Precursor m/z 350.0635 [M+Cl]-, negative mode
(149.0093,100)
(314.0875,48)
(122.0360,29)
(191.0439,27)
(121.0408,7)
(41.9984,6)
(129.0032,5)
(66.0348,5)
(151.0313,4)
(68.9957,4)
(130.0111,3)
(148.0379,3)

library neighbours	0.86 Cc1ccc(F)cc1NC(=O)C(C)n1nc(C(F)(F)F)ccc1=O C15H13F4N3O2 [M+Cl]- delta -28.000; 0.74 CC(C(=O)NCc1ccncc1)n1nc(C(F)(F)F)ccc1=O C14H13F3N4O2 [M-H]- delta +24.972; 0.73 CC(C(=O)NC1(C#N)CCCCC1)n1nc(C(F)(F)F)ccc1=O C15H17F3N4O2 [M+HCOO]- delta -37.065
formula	C12H12F3N5O2
smiles	Cc1cc(NC(=O)C(C)n2nc(C(F)(F)F)ccc2=O)n[nH]1
instrument	Orbitrap ID-X, MSn scans merged into one pseudo-MS2
collision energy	NCE 15/20/40/60 merged
